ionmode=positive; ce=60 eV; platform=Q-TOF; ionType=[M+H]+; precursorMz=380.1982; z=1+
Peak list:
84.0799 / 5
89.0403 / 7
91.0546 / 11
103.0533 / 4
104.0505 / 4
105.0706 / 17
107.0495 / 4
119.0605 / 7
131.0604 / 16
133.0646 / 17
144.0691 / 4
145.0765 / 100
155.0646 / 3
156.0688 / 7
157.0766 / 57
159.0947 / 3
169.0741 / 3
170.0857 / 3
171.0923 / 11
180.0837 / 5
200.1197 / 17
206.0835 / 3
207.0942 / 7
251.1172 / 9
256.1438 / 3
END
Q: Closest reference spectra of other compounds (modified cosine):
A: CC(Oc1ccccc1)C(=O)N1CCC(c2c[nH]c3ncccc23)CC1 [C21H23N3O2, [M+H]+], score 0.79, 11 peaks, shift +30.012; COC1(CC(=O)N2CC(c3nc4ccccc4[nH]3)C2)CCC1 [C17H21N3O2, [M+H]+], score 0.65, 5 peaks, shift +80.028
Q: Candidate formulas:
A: C12H23F6N7 (-2.6 ppm), C22H25N3O3 (+3.5 ppm), C19H29N3O3S (-5.4 ppm); 57 CHNOPSFCl formulas within 10 ppm
Q: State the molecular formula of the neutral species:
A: C22H25N3O3
Q: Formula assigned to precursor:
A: C22H26N3O3+
Q: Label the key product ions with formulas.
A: 200.1197 C12H14N3+, 171.0923 C11H11N2+, 157.0766 C10H9N2+, 145.0765 C9H9N2+, 133.0646 C9H9O+, 131.0604 C8H7N2+, 105.0706 C8H9+, 91.0546 C7H7+
Q: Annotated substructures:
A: amide; alcohol; benzene ring; pyridine; piperidine
Q: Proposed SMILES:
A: CC(Oc1cccc(CO)c1)C(=O)N1CCC(c2c[nH]c3ncccc23)CC1
Q: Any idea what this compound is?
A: 2-[3-(hydroxymethyl)phenoxy]-1-(4-{1H-pyrrolo[2,3-b]pyridin-3-yl}piperidin-1-yl)propan-1-one
